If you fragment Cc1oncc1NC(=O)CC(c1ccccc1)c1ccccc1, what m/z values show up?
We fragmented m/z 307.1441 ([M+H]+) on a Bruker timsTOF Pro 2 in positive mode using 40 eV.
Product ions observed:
strong (>30%): 167.0863
medium (5-30%): 165.0705 152.0628 166.0774
weak (<5%): 218.0967 220.1115
